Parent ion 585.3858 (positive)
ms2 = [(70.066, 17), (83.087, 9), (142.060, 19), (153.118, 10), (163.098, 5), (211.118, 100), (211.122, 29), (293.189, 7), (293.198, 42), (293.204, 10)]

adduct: [2M+H]+
formula: C15H24N4O2
fragments: 293.198 C15H25N4O2+; 211.118 C9H15N4O2+; 142.060 C5H8N3O2+
diagnostic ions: 70.066 = pyrrolinium (proline/pyrrolidine immonium)
smiles: O=C(COC1CCCCC1)Nc1ccn(C2CCNC2)n1
instrument: Bruker timsTOF Pro 2
collision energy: 60 eV
ccs: 265.8
